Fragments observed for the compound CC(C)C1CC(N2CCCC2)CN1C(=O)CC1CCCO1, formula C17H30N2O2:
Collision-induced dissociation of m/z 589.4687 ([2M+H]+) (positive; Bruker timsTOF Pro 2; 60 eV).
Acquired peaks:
**big peaks, 30-100%** 225.161 [C12H21N2O2+]
**mid-size peaks, 5-30%** 112.112 [C7H14N+],113.108 [C6H13N2+]
**small peaks, 0-5%** 123.091 [C7H11N2+],183.188 [C11H23N2+],224.165 [C13H22NO2+]
Collision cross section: 252.5
